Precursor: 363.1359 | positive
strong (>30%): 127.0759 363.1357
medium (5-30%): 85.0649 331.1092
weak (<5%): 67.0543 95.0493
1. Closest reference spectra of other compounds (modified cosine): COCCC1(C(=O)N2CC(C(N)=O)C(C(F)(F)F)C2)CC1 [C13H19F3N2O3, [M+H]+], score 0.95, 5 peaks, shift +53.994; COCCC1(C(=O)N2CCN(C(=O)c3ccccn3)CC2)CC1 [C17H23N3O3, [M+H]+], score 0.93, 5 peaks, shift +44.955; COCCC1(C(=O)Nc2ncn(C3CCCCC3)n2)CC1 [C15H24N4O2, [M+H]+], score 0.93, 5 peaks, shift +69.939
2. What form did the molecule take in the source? [M+H]+
3. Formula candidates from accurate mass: C16H21F3N2O2S (+2.9 ppm), C15H23ClF4O3 (+4.0 ppm), C17H22F3O3P (+7.6 ppm); 103 CHNOPSFCl formulas within 10 ppm
4. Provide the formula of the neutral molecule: C16H21F3N2O2S
5. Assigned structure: COCCC1(C(=O)N2CCC(c3nc(C(F)(F)F)cs3)CC2)CC1
6. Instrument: Bruker timsTOF Pro 2
7. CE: 20 eV
8. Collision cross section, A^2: 179.1
